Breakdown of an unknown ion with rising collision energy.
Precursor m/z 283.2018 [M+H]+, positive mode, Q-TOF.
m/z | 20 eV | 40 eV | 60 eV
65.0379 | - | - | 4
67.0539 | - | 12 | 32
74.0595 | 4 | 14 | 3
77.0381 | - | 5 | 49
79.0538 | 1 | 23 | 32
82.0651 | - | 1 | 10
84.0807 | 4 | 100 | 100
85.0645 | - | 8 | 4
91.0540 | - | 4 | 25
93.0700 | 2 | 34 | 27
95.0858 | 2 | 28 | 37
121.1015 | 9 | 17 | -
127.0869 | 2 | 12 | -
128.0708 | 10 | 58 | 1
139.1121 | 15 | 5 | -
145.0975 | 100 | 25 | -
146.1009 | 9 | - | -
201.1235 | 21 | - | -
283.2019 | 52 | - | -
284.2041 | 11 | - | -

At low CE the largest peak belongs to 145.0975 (C6H13N2O2+); by high CE, 84.0807 (C5H10N+) is largest.
Q: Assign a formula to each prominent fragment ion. 201.1235 C9H17N2O3+; 145.0975 C6H13N2O2+; 139.1121 C9H15O+; 128.0708 C6H10NO2+; 127.0869 C6H11N2O+; 121.1015 C9H13+; 95.0858 C7H11+; 93.0700 C7H9+. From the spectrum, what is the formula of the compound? C15H26N2O3. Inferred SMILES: O=C(NC1CCOC2(CCCC2)C1)N1CCCC(O)C1. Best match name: 3-hydroxy-N-{6-oxaspiro[4.5]decan-9-yl}piperidine-1-carboxamide.
